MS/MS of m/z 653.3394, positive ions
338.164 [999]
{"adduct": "[2M+Na]+", "neutral_mass": "315.1747", "formula": "C18H22FN3O", "precursor_ion": "C36H44F2N6NaO2+", "rdbe": "9", "instrument": "Bruker timsTOF Pro 2", "collision_energy": "40 eV", "ccs": "262.7"}
